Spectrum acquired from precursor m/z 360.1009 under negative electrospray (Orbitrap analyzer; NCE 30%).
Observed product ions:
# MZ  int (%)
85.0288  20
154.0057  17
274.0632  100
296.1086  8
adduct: [M-H]-
formula: C19H20ClNO4
class: Phenoxyacetic acid derivatives
name: bezafibrate
smiles: CC(C)(Oc1ccc(CCNC(=O)c2ccc(Cl)cc2)cc1)C(=O)O
